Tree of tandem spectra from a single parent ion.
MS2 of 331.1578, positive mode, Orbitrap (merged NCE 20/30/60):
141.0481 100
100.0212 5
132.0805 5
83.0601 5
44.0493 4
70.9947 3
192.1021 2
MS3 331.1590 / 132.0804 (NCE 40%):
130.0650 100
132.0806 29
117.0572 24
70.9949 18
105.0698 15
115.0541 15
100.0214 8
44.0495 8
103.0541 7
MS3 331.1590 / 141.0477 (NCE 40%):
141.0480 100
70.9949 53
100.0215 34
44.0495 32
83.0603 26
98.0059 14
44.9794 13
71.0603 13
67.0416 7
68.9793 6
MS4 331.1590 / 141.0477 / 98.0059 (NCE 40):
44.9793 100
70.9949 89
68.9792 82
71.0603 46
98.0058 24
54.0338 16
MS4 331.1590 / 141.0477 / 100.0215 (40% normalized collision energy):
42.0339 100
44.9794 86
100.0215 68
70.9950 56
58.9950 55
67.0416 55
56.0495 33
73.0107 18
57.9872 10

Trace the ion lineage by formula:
C17H23N4OS+, minus C8H13N3OS gives C9H10N+
C17H23N4OS+, minus C11H14N2O gives C6H9N2S+, minus C2H5N gives C4H4NS+
C17H23N4OS+, minus C11H14N2O gives C6H9N2S+, minus C2H3N gives C4H6NS+
- What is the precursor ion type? [M+H]+
- Top-ranked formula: C17H22N4OS
- Structure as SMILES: CNC(=O)C1Cc2ccccc2CN1Cc1cnc(N(C)C)s1
